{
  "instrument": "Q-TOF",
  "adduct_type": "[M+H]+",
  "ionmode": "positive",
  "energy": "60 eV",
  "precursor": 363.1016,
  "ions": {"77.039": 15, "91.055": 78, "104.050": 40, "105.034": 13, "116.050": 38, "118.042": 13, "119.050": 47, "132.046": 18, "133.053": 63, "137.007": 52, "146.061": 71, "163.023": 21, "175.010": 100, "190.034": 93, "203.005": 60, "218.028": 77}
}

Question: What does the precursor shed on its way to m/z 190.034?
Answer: C7H11NO4
Question: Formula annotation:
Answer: C17H18N2O5S
Question: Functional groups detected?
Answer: carboxylic acid, amide, methoxy, benzene ring, morpholine, thiazole
Question: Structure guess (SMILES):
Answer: c1(-c2ccccc2OC)nc(C(=O)N2CCOC(CC(=O)O)C2)cs1
